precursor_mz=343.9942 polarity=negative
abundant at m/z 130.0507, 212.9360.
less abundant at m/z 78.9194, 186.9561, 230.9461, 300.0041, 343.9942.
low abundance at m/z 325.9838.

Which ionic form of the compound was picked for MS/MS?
[M-H]-
Which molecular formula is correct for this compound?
C13H13BrFNO4
Major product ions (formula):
300.0041 C12H12BrFNO2-, 212.9360 C8H3BrFO-, 186.9561 C7H5BrF-, 130.0507 C5H8NO3-, 78.9194 Br-
Count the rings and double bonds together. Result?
7
Best-matching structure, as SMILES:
O=C(O)C1COCCN1C(=O)Cc1ccc(F)c(Br)c1
What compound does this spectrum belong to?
4-[2-(3-bromo-4-fluorophenyl)acetyl]morpholine-3-carboxylic acid
MS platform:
Bruker timsTOF Pro 2
Which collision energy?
stepped 20/40/60 eV
CCS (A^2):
169.9
